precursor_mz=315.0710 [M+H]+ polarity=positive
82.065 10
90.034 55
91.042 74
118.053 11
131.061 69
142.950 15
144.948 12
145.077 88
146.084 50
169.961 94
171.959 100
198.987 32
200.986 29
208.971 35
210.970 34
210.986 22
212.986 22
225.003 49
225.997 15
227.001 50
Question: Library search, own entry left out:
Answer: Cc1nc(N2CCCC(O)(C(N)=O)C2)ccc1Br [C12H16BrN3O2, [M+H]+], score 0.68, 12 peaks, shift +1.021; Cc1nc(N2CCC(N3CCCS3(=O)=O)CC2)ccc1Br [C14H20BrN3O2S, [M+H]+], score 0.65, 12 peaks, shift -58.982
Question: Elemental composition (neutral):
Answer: C13H19BrN2O2
Question: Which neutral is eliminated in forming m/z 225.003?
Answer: C4H10O2
Question: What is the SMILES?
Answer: Cc1cc(Br)cnc1N1CCCC(OCCO)C1
Question: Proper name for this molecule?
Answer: 2-{[1-(5-bromo-3-methylpyridin-2-yl)piperidin-3-yl]oxy}ethan-1-ol
Question: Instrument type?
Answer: Bruker timsTOF Pro 2
Question: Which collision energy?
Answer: 60 eV
Question: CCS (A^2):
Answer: 159.5
